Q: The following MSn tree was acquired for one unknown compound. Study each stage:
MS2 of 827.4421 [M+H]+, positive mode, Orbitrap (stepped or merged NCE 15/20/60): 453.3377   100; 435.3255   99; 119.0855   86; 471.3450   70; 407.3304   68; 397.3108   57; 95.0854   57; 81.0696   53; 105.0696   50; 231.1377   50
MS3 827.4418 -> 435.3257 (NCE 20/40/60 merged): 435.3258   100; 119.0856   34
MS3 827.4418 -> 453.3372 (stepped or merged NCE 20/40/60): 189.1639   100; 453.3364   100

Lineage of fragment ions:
C42H67O16+ -(C12H24O14)-> C30H43O2+
C42H67O16+ -(C12H22O13)-> C30H45O3+
Q: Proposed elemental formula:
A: C42H66O16
Q: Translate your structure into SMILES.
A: CC1(C)CCC2(C(=O)OC3OC(CO)C(O)C(O)C3O)CCC3(C)C(=CCC4C5(C)CCC(OC6OC(C(=O)O)C(O)C(O)C6O)C(CO)(CO)C5CCC43C)C2C1
